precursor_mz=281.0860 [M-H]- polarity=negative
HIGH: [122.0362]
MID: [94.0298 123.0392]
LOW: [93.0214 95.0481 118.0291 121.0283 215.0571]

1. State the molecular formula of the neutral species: C12H12F2N4O2
2. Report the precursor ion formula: C12H11F2N4O2-
3. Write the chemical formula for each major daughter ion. 122.0362 C5H4N3O-, 94.0298 C5H4NO-
4. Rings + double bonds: 8
5. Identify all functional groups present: amide; pyridine; imidazole
6. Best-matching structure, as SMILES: [nH]1c(C)cnc1NC(=O)c1ccc(OCC(F)F)nc1
7. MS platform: Bruker timsTOF Pro 2
8. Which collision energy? 40 eV
9. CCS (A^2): 165.6
